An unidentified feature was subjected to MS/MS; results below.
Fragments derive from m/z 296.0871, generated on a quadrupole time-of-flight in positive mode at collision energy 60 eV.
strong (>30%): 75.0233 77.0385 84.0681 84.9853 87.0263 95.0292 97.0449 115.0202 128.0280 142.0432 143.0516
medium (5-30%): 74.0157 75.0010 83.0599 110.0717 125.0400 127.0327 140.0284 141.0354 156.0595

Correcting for [M+H]+, the parent compound comes out at 296.0871 - 1.0073 = 295.0798 Da.
Accurate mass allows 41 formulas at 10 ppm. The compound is C13H14FN3O2S (+2.5 ppm, 8 rings plus double bonds).
Key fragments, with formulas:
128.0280 C4H6N3S+, loss of C9H9FO2
97.0449 C6H6F+, loss of C7H9N3O2S
95.0292 C6H4F+, loss of C7H11N3O2S
77.0385 C6H5+, loss of C7H10FN3O2S; phenyl
75.0233 C6H3+, loss of C7H12FN3O2S
Fragment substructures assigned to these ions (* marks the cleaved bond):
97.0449 *c1ccccc1F
95.0292 *c1ccccc1F
77.0385 *c1ccccc1*
75.0233 *c1ccccc1*
Best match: CC(C)c1nnc(NC(=O)COc2ccccc2F)s1 [C13H14FN3O2S]
